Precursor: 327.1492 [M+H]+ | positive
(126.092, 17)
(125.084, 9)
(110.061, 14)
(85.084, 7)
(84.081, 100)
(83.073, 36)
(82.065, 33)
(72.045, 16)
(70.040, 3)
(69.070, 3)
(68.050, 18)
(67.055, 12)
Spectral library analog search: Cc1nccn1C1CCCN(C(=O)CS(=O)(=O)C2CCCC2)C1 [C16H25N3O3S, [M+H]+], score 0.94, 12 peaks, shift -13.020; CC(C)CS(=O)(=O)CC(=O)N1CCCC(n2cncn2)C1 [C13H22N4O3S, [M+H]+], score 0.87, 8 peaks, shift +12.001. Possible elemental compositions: C14H22N4O3S (+2.0 ppm), C9H23ClN8OS (+4.7 ppm), C14H22F4N2S (-6.3 ppm), C18H24ClFO2 (-9.1 ppm); 43 CHNOPSFCl formulas within 10 ppm. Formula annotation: C14H22N4O3S. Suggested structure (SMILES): O=C(CS(=O)(=O)C1CCCC1)N1CCCC(n2cncn2)C1. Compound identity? 2-(cyclopentanesulfonyl)-1-[3-(1H-1,2,4-triazol-1-yl)piperidin-1-yl]ethan-1-one. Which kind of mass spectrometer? Bruker timsTOF Pro 2. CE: 60 eV. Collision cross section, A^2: 170.7.
